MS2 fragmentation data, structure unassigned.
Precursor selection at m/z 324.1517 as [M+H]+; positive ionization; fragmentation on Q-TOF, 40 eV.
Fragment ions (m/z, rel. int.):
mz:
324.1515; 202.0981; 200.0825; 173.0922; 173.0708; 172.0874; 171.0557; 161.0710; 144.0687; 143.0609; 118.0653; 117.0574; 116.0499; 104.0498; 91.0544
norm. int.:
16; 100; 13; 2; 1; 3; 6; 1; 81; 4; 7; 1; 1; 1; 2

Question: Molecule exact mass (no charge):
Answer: 323.1434
Question: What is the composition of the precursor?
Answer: C19H19FN3O+
Question: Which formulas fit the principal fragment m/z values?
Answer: 202.0981 C11H12N3O+, 200.0825 C11H10N3O+, 144.0687 C9H8N2+
Question: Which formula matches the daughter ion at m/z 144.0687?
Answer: C9H8N2+
Question: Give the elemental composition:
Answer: C19H18FN3O
Question: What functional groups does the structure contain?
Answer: amide; benzene ring; imidazole; aryl fluoride
Question: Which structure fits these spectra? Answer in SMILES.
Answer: CC(c1ccc(F)cc1)N(C)C(=O)c1ccc(-n2ccnc2)cc1
Question: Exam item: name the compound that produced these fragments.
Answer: N-[1-(4-fluorophenyl)ethyl]-4-(1H-imidazol-1-yl)-N-methylbenzamide
